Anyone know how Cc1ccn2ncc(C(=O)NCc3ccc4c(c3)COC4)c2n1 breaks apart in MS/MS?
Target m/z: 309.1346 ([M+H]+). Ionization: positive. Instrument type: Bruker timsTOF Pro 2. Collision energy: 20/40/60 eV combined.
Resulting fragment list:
LARGE (> 30 %): [160.0515 [C8H6N3O+]]
MEDIUM (5–30 %): [105.0454, 105.0706 [C8H9+], 132.0563 [C7H6N3+], 133.0655 [C9H9O+]]
CCS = 178.2
